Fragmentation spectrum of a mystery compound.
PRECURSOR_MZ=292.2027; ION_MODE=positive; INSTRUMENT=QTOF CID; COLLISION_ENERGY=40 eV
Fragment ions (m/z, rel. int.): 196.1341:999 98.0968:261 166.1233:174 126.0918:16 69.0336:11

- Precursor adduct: [M+H]+
- Neutral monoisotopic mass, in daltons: 291.1947
- The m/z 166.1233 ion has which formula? C10H16NO+
- Which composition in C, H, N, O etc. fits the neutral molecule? C16H25N3O2
- Identify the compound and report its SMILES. Cc1cc(C)n(CC2CCCCN2C(=O)C2CCOC2)n1
